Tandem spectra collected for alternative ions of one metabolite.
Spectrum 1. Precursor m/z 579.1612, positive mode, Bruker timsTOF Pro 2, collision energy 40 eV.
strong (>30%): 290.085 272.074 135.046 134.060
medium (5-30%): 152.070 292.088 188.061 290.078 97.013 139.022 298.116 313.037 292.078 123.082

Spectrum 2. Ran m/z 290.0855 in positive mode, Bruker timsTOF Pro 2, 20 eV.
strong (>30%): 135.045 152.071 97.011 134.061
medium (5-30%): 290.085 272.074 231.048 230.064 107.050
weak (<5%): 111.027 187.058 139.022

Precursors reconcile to 289.0770 from 579.1612 as [2M+H]+; 289.0782 from 290.0855 as [M+H]+.
1. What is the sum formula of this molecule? C15H15NO3S
2. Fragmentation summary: from the [M+H]+ precursor, 272.074 C15H14NO2S+; 152.071 C8H10NO2+; 135.045 C8H7O2+; 134.061 C8H8NO+; 97.011 C5H5S+
3. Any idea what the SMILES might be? O=C(CCc1cccs1)NCc1ccc(C(=O)O)cc1
